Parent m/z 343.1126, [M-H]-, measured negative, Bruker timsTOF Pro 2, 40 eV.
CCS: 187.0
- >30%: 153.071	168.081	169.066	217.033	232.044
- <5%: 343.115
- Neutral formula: C18H20N2O3S
- Assign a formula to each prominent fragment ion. 232.044 C12H10NO2S-; 217.033 C12H9O2S-; 153.071 C12H9-
- What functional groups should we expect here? lactam, sulfonamide, benzene ring
- Structure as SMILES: O=C1NCCCCC1NS(=O)(=O)c1ccc(-c2ccccc2)cc1
